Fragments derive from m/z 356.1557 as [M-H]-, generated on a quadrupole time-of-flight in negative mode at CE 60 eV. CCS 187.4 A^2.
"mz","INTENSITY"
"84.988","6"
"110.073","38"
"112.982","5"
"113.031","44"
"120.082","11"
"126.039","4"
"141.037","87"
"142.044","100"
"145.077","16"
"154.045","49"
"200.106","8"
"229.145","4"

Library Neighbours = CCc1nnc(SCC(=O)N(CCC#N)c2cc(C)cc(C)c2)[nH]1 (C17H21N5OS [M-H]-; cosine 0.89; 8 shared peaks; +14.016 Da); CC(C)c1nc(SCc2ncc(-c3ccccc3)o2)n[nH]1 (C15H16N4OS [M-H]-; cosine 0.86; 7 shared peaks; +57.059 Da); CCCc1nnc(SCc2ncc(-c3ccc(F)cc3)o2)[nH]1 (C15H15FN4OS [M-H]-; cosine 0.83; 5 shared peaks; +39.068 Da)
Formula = C18H23N5OS
Fragments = 154.045 C6H8N3S-; 142.044 C5H8N3S-; 110.073 C5H8N3-
Smiles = CCCc1nnc(SCC(=O)N(CCC#N)c2cc(C)cc(C)c2)[nH]1
